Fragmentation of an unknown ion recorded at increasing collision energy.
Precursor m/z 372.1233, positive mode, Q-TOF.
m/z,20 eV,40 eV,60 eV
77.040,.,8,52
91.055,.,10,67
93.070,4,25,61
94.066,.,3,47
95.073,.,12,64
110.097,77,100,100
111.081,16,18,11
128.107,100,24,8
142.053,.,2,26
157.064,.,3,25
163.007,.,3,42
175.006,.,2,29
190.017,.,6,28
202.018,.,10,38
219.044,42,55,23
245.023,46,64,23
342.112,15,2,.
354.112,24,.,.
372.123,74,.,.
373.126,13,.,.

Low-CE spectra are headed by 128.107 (C7H14NO+); high-CE spectra are headed by 110.097 (C7H12N+).
Adduct	[M+H]+
Fragments	354.112 C18H17ClN5O+; 342.112 C17H17ClN5O+; 245.023 C11H6ClN4O+; 202.018 C10H5ClN3+; 190.017 C9H5ClN3+; 175.006 C9H4ClN2+; 142.053 C9H6N2+; 128.107 C7H14NO+
Formula	C18H18ClN5O2
Smiles	CC1(C)OCC2CC21NC(=O)Nc1ccn(-c2ccc(Cl)cc2C#N)n1
Name	1-[1-(4-chloro-2-cyanophenyl)-1H-pyrazol-3-yl]-3-{2,2-dimethyl-3-oxabicyclo[3.1.0]hexan-1-yl}urea
